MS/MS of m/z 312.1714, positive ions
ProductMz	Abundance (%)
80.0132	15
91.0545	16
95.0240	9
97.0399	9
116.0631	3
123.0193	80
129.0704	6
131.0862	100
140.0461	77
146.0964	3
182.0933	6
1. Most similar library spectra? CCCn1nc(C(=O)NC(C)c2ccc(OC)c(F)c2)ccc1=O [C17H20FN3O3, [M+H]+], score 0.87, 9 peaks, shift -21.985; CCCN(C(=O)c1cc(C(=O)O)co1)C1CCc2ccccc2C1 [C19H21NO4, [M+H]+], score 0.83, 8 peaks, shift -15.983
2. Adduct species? [M+H]+
3. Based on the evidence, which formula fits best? C18H21N3O2
4. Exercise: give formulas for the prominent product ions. 140.0461 C5H6N3O2+, 131.0862 C10H11+, 123.0193 C5H3N2O2+, 91.0545 C7H7+, 80.0132 C4H2NO+
5. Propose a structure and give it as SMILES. CCCn1nc(C(=O)NC2CCCc3ccccc32)ccc1=O
6. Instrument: Bruker timsTOF Pro 2
7. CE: 40 eV
8. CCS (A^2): 182.2
